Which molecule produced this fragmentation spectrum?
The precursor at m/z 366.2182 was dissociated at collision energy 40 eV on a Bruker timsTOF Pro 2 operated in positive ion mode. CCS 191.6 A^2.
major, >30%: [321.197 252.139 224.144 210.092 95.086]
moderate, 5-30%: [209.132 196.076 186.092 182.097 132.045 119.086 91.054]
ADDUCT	[M+H]+
NEUTRAL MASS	365.2103
PRECURSOR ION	C22H28N3O2+
NEUTRAL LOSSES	CH3NO (formamide (or NH3 + CO)) to 321.197
DIAGNOSTIC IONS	91.054 = benzyl/tropylium
FORMULA	C22H27N3O2
RDBE	11
SMILES	CC(C)(C(=O)Nc1cccc(CN2CCCC2C(N)=O)c1)c1ccccc1
